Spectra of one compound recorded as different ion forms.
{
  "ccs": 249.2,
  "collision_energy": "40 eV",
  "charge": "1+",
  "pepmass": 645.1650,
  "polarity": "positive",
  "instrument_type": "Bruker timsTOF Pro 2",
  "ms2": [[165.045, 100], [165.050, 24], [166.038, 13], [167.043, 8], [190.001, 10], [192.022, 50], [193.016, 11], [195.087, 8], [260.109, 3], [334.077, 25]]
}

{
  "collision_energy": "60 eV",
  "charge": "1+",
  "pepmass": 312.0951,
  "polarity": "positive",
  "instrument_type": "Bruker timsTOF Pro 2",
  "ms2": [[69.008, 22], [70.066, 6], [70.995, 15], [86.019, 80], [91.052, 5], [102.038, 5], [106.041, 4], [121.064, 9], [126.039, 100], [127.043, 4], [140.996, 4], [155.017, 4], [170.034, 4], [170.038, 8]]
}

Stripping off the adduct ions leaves 311.0879 from 645.1650 as [2M+Na]+, 311.0878 from 312.0951 as [M+H]+.
What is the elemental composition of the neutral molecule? C12H17N5OS2. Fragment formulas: from the [2M+Na]+ precursor, 193.016 C5H6N4NaOS+; 165.045 C6H10N2NaS+. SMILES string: CCCc1nnc(NC(=O)NCc2nc(C)c(C)s2)s1. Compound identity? 1-[(4,5-dimethyl-1,3-thiazol-2-yl)methyl]-3-(5-propyl-1,3,4-thiadiazol-2-yl)urea.
